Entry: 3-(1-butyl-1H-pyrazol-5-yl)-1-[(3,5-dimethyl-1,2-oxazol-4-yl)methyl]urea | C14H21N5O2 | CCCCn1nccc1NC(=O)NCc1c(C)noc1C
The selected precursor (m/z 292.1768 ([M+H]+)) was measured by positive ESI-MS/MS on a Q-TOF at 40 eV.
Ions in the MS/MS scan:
"m/e","RA","annotation"
"166.098","17","C8H12N3O+"
"140.119","24","C7H14N3+"
"110.035","96","C4H4N3O+"
"84.056","100","C3H6N3+"
"82.040","4","C3H4N3+"
"68.050","10","C4H6N+"
Ion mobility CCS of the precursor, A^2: 168.9
